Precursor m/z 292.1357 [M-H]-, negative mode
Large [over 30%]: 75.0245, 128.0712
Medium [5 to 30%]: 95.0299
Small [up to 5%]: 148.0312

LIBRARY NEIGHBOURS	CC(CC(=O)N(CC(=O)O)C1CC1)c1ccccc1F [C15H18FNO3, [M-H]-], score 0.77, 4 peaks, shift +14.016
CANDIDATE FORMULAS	C16H20FNO3 (+0.9 ppm), C14H22F3NS (+1.6 ppm), C11H20F5NO2 (+5.3 ppm), C14H17F2N5 (-7.6 ppm), C9H23N7S2 (-9.1 ppm); 18 CHNOPSFCl formulas within 10 ppm
FORMULA	C16H20FNO3
SMILES	CC(CC(=O)N1CCCCC1C(=O)O)c1ccccc1F
INSTRUMENT	Bruker timsTOF Pro 2
COLLISION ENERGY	60 eV
CCS	171.1
